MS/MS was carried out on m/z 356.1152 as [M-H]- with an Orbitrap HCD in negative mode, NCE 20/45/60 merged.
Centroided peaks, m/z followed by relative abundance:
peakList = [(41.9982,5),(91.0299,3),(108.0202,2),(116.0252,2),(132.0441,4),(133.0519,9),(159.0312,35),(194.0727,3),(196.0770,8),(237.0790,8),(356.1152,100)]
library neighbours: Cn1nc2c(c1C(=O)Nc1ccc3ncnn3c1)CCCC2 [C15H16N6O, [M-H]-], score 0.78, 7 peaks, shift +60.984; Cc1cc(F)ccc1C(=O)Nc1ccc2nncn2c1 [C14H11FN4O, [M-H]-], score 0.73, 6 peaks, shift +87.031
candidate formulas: C20H15N5O2 (-0.3 ppm), C13H21F2NO8 (-2.9 ppm), C14H26Cl2FN3S (+4.5 ppm); 37 CHNOPSFCl formulas within 5 ppm
formula: C20H15N5O2
precursor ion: C20H14N5O2-
fragments: 237.0790 C13H9N4O-; 196.0770 C13H10NO-; 159.0312 C7H3N4O-; 133.0519 C6H5N4-; 41.9982 CNO-
smiles: O=C(Nc1ccccc1)c1cccc(C(=O)Nc2ccc3nncn3c2)c1
